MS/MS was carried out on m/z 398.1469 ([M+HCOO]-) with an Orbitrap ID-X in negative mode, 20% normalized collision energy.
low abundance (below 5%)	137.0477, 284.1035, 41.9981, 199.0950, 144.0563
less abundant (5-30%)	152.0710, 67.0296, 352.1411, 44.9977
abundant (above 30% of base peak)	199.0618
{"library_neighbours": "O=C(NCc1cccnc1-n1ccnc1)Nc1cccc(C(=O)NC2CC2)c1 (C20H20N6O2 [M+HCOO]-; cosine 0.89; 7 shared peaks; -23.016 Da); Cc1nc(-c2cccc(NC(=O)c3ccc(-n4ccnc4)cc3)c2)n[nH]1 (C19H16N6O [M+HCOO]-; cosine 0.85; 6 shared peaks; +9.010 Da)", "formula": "C18H19N5O3", "fragments": "352.1411 C18H18N5O3-; 152.0710 C8H10NO2-; 67.0296 C3H3N2-", "smiles": "COc1ccc(OC)c(NC(=O)NCc2cccnc2-n2ccnc2)c1"}
